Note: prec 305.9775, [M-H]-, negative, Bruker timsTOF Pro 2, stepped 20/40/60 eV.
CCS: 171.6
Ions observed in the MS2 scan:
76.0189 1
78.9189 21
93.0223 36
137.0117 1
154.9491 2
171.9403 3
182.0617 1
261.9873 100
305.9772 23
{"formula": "C13H10BrNO3", "smiles": "O=C(O)c1ccc(OCc2ccc(Br)cc2)nc1"}
